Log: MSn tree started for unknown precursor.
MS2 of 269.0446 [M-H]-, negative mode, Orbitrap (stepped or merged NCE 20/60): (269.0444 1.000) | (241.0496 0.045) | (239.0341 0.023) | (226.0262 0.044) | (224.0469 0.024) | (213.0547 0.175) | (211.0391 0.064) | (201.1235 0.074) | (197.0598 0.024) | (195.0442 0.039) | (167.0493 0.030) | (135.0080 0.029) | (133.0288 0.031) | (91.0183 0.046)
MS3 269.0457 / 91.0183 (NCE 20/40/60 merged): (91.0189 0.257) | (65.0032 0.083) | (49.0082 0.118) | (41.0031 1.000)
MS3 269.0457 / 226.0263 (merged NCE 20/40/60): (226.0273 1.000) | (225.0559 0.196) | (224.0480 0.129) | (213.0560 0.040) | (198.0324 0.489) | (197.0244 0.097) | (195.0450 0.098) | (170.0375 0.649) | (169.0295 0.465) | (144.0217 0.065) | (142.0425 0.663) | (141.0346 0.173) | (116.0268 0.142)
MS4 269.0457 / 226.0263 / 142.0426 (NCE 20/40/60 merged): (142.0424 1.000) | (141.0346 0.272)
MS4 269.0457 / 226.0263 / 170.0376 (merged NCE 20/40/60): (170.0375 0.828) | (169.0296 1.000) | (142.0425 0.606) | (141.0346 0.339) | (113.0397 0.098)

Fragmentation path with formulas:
C15H9O5-, minus C9H6O4 gives C6H3O-
C15H9O5-, minus C2H3O gives C13H6O4-, minus C2O2 gives C11H6O2-
formula	C15H10O5
class	Isoflavonoids
name	3',4',7-Trihydroxyisoflavone
smiles	O=c1c(-c2ccc(O)c(O)c2)coc2cc(O)ccc12
